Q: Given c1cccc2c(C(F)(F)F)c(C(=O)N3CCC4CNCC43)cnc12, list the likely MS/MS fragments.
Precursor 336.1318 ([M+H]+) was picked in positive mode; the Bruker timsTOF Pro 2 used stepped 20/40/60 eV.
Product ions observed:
336.1327|100 C17H17F3N3O+
226.0475|7 C11H7F3NO+
224.0328|89 C11H5F3NO+
196.0377|83 C10H5F3N+
176.0317|40
169.0267|6
111.0928|12 C6H11N2+
CCS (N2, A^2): 173.9
